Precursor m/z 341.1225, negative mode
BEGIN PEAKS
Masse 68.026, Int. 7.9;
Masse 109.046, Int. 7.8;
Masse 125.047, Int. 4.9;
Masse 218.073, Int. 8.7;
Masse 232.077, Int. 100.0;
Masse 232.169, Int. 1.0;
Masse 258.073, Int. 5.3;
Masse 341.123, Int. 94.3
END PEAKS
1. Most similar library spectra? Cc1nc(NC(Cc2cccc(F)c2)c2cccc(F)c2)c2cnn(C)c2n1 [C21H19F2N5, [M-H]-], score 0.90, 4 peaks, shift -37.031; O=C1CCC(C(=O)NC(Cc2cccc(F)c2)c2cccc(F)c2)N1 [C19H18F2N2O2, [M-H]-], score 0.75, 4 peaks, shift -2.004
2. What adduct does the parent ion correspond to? [M-H]-
3. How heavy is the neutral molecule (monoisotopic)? 342.1292
4. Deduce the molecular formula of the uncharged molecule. C18H16F2N4O
5. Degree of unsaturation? 12
6. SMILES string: O=C(Cn1cncn1)NC(Cc1cccc(F)c1)c1cccc(F)c1
7. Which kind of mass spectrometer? Bruker timsTOF Pro 2
8. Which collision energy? 20 eV
9. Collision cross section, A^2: 179.2
